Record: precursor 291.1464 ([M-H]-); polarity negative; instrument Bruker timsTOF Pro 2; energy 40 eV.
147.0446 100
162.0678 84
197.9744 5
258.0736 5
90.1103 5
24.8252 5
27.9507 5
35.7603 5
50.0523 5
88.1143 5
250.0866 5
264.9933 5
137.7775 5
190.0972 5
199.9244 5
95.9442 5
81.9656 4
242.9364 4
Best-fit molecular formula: C14H20N4O3
What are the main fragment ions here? 162.0678 C8H8N3O-; 88.1143 C5H14N-
Which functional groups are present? methoxy, urea, furan, pyrazole
State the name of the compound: 1-[3-(furan-2-yl)-1-methyl-1H-pyrazol-5-yl]-3-(1-methoxybutan-2-yl)urea
Annotation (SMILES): CCC(COC)NC(=O)Nc1cc(-c2ccco2)nn1C
